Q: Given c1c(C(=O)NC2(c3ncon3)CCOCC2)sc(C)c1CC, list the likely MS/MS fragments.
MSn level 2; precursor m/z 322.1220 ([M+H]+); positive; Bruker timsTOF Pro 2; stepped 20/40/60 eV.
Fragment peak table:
153.038 100 C8H9OS+
91.054 8
155.033 5
110.019 3 C6H6S+
92.062 3
CCS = 172.9
